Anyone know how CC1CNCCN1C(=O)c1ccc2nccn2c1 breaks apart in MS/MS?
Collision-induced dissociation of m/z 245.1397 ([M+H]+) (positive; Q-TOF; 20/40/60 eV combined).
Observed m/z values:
245.1412:1000
188.0825:41
173.0599:22
147.0565:211
145.0400:35
119.0609:189
118.0527:140
117.0451:104
78.0342:38
